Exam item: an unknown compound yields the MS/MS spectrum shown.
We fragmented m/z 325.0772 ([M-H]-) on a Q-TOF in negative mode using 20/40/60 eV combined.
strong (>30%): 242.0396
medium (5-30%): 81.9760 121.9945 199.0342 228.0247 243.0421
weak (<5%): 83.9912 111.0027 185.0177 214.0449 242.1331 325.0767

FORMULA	C16H14N4O2S
SMILES	c12ncn(CC(=O)NCC=C)c(=O)c1snc2-c1ccccc1
